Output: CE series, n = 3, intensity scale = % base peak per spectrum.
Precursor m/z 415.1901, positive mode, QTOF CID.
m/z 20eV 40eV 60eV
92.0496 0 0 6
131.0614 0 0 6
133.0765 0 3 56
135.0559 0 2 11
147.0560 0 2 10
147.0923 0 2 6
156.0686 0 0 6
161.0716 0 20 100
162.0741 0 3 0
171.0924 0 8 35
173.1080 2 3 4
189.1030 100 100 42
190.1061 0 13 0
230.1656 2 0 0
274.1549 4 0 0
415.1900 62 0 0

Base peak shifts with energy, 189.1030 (C11H13N2O+) first, then 161.0716 (C9H9N2O+) at the top of the ramp.
ADDUCT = [M+H]+
FORMULA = C22H27ClN4O2
SMILES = CCN(CC(=O)NCc1ccc(Cl)cc1)C(=O)c1cccnc1N1CCCCC1
NAME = N-[(4-chlorophenyl)methyl]-2-{N-ethyl-1-[2-(piperidin-1-yl)pyridin-3-yl]formamido}acetamide
